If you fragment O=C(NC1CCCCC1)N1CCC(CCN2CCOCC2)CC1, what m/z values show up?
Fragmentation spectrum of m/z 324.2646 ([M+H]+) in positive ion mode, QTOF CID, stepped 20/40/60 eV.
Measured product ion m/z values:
above 30% of base peak:
112.113 324.265
5-30%:
199.181 225.161
below 5%:
100.076
CCS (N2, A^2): 178.4
